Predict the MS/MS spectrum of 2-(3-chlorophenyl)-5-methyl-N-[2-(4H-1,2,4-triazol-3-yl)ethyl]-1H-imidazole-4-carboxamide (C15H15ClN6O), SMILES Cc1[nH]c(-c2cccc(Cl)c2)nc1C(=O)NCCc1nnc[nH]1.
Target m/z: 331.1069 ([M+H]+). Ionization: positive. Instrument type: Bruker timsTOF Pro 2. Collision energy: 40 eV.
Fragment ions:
mz, INTENSITY (%), Ion
96.056, 12, C4H6N3+
113.083, 10, C4H9N4+
164.027, 11, 
178.006, 5, 
191.038, 3, C10H8ClN2+
218.049, 4, C11H9ClN3+
219.032, 100, C11H8ClN2O+
237.043, 5, 
CCS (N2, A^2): 186.4
